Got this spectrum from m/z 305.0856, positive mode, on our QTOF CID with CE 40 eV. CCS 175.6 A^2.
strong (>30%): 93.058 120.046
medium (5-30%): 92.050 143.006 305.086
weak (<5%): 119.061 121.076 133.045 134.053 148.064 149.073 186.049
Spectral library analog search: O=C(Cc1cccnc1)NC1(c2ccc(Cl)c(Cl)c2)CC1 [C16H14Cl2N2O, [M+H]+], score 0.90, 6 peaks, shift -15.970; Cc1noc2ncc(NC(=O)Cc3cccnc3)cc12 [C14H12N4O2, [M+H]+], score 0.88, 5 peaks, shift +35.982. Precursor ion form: [M+H]+. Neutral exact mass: 304.0779. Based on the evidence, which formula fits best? C16H14ClFN2O. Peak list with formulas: 143.006 C7H5ClF+, 120.046 C7H6NO+, 92.050 C6H6N+. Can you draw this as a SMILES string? Clc1cccc(F)c1C1CC1NC(=O)Cc1cccnc1.
